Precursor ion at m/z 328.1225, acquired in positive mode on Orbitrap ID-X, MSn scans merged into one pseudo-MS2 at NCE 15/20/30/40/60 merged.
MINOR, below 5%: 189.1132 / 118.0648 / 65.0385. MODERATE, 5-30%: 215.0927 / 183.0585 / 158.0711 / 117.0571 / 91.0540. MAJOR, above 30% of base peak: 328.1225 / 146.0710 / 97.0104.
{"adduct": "[M+H]+", "formula": "C16H17N5OS", "smiles": "c1(-c2cnn(CCNC(=O)NCc3cccs3)c2)ccncc1"}
